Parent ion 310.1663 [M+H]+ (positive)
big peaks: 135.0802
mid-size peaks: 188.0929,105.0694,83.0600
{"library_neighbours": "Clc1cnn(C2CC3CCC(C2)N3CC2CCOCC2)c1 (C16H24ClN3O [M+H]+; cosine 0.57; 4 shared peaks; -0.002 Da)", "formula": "C17H19N5O", "smiles": "COc1cccc(CCNc2cc(-n3ccnc3C)ncn2)c1", "name": "N-[2-(3-methoxyphenyl)ethyl]-6-(2-methyl-1H-imidazol-1-yl)pyrimidin-4-amine", "instrument": "Orbitrap ID-X", "collision_energy": "NCE 60%"}
